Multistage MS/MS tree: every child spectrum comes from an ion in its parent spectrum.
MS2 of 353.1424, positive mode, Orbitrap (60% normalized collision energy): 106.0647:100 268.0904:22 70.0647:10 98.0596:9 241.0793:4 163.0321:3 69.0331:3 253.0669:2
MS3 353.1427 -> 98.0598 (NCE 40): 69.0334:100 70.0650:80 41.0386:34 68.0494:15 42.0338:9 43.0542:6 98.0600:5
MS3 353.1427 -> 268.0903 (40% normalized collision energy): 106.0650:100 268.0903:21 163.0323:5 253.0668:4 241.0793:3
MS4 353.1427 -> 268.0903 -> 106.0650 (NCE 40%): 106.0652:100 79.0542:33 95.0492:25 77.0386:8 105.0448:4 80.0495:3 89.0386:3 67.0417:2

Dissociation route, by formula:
C19H21N4OS+ -(C14H13N3S)-> C5H8NO+
C19H21N4OS+ -(C4H7NO)-> C15H14N3S+ -(C8H6N2S)-> C7H8N+
ADDUCT: [M+H]+
FORMULA: C19H20N4OS
SMILES: CCc1cc2c(Nc3ccc(CN4CCCC4=O)cc3)ncnc2s1
